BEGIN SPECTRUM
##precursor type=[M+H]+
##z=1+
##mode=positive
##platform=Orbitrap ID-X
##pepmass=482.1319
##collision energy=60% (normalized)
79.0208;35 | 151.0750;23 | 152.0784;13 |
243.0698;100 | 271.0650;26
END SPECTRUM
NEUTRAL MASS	481.1242
FORMULA	C23H23N5O3S2
PRECURSOR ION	C23H24N5O3S2+
SMILES	CCOC(=O)c1c(NC(=O)CSc2nnc3c4ccccc4n(CC)c3n2)sc2c1CCC2
